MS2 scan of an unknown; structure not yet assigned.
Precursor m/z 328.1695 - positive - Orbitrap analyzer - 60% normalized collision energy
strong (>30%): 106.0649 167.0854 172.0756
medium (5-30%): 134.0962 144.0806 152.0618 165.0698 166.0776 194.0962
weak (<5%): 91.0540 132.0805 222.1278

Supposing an [M+H]+ ion, M works out to 328.1695 - 1.0073 = 327.1622 Da.
Formula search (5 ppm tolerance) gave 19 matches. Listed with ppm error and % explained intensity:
C23H21NO -0.3 ppm, 100%
C20H22FNO2 -3.8 ppm, 100%
C11H24F2N5O2P -4.1 ppm, 64%
C16H18FN7 +4.4 ppm, 87%
Tie-break: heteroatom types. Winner C23H21NO (-0.3 ppm, RDBE 14); runner-up C20H22FNO2 needs more element kinds.
Explained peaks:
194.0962 C14H12N+, loss of C9H10O
172.0756 C11H10NO+, loss of C12H12
167.0854 C13H11+, loss of C10H11NO
165.0698 C13H9+, loss of C10H13NO
144.0806 C10H10N+, loss of C13H12O
134.0962 C9H12N+, loss of C14H10O
106.0649 C7H8N+, loss of C16H14O
On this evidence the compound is 1-(diphenylacetyl)-1,2,3,4-tetrahydroquinoline (C23H21NO), SMILES O=C(C(c1ccccc1)c1ccccc1)N1CCCc2ccccc21.
